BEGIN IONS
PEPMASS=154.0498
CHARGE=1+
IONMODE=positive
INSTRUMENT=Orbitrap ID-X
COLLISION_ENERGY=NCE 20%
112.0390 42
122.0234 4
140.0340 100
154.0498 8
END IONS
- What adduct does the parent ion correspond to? [M+H]+
- Calc. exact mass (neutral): 153.0426
- Possible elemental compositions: C7H7NO3 (-0.5 ppm), C5H9F2NS (+1.0 ppm)
- MolecularFormula: C7H7NO3
- Determine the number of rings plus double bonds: 5
- Suggested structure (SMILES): COC(=O)c1ccc(O)cn1
